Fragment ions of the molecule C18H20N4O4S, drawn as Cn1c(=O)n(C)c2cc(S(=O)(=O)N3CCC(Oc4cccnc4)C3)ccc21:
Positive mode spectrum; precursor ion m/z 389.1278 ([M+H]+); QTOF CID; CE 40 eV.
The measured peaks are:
major: 161.071	96.045 | moderate: 225.033	177.066 | minor: 133.076	68.050
